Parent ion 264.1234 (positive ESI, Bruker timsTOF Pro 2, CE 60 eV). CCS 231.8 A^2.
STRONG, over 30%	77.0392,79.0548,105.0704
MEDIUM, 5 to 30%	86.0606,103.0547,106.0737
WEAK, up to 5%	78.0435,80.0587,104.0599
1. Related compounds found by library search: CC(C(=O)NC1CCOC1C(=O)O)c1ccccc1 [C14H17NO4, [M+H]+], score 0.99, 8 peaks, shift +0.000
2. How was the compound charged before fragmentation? [M+H]+
3. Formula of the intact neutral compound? C14H17NO4
4. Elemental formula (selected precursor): C14H18NO4+
5. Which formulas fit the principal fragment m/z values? 105.0704 C8H9+; 103.0547 C8H7+; 86.0606 C4H8NO+; 79.0548 C6H7+; 77.0392 C6H5+
6. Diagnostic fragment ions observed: 77.0392 = phenyl
7. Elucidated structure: Cc1ccc(CC(=O)NC2CCOC2C(=O)O)cc1
8. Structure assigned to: rac-(2R,3S)-3-[2-(4-methylphenyl)acetamido]oxolane-2-carboxylic acid
